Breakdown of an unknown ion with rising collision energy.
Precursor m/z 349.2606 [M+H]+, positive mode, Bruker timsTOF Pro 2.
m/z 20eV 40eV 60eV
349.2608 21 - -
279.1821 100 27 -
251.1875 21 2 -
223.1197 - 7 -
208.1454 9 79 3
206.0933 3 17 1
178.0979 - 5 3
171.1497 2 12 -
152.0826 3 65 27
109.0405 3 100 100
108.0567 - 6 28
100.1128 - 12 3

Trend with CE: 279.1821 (C14H23N4O2+) dominant early, 109.0405 (C5H5N2O+) dominant late.
Formula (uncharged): C19H32N4O2. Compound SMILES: CCC(CC)n1nc(C)cc1C(=O)N1CCN(CC(C)C)C(=O)C1C.
